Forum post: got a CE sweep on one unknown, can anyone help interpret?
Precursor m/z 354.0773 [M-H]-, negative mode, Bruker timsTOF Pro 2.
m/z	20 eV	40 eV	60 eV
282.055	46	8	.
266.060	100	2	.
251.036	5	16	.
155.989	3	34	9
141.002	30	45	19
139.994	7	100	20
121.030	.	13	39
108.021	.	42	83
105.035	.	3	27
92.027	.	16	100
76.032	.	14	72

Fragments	282.055 C11H12N3O4S-, 266.060 C11H12N3O3S-, 155.989 C4H2N3O2S-, 141.002 C6H5O2S-, 139.994 C4H2N3OS-, 121.030 C7H5O2-, 108.021 C4H2N3O-, 105.035 C7H5O-
Formula	C14H17N3O6S
Smiles	CCOc1ccc(S(=O)(=O)Nc2cn(C)nc2OC)cc1C(=O)O
Name	2-ethoxy-5-[(3-methoxy-1-methyl-1H-pyrazol-4-yl)sulfamoyl]benzoic acid
